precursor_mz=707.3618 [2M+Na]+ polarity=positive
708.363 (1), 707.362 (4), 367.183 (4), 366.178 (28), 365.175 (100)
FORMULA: C19H23FN4O
FRAGMENTS: 365.175 C19H23FN4NaO+
INSTRUMENT: Bruker timsTOF Pro 2
COLLISION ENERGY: 20/40/60 eV combined
CCS: 261.4
